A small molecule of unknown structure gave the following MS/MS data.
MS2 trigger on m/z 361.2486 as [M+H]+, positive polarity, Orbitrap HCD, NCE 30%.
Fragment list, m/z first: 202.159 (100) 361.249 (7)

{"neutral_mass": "360.2413", "precursor_ion": "C21H33N2O3+", "fragments": "202.159 C14H20N+", "formula": "C21H32N2O3", "rdbe": "7", "groups": "carboxylic acid; amide; tertiary amine; benzene ring; piperidine", "smiles": "CCC(C)C(NC(=O)C(C)N1CCC(Cc2ccccc2)CC1)C(=O)O"}
